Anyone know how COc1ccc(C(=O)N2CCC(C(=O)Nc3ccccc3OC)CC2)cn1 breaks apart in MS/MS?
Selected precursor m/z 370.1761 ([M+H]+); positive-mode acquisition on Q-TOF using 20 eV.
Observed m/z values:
124.0764 25
136.0398 999
174.0916 69
217.1336 75
219.1130 126
247.1079 570
370.1767 721
Ion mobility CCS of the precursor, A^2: 186.1
